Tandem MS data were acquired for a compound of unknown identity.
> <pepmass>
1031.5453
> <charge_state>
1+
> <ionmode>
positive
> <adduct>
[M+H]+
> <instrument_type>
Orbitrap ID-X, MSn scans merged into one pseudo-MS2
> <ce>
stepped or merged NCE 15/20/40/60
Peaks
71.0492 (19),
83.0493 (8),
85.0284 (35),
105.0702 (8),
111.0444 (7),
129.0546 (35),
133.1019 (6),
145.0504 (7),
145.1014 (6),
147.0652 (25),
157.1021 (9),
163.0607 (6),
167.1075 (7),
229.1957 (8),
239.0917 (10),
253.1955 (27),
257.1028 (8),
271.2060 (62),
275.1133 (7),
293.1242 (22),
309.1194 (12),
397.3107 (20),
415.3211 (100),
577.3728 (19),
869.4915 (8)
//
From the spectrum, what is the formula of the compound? C51H82O21
Can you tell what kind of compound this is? Steroidal glycosides
Give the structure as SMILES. CC1=C(CCC(C)COC2OC(CO)C(O)C(O)C2O)OC2CC3C4CC=C5CC(OC6OC(CO)C(OC7OC(C)C(O)C(O)C7O)C(O)C6OC6OC(C)C(O)C(O)C6O)CCC5(C)C4CCC3(C)C12
Identity: Pseudoprotodioscin
